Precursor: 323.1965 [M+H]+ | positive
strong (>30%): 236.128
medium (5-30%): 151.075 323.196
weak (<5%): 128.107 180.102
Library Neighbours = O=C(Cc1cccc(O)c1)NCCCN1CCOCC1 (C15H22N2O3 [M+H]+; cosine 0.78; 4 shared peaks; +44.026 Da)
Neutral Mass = 322.1893
Formula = C17H26N2O4
Fragments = 236.128 C13H18NO3+, 180.102 C10H14NO2+, 151.075 C9H11O2+
Name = 2-(3,4-dimethoxyphenyl)-N-[3-(4-morpholinyl)propyl]acetamide
Smiles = COc1ccc(CC(=O)NCCCN2CCOCC2)cc1OC
Instrument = Orbitrap ID-X
Collision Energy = NCE 30
